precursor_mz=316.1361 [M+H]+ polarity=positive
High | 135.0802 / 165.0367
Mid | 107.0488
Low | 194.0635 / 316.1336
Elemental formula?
C18H21NO2S
Assign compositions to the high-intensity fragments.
165.0367 C9H9OS+, 135.0802 C9H11O+, 107.0488 C7H7O+
Going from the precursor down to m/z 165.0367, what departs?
C9H13NO
Structural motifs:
amide; benzene ring; thiophene
What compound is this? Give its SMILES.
CCOc1ccc(CNC(=O)c2cc3c(s2)CCCC3)cc1
Which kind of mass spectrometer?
Orbitrap ID-X
CE:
20% (normalized)
